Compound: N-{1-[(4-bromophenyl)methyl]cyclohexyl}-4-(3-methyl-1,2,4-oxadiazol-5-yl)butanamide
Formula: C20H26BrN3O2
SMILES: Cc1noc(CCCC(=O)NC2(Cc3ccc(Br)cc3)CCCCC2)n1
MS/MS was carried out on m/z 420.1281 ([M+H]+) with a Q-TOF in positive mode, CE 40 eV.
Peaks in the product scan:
- Intense, above 30% of base peak: 153.0667, 168.9659
- Moderate, 5-30%: 125.0720, 182.9814
- Faint, below 5%: 170.0934
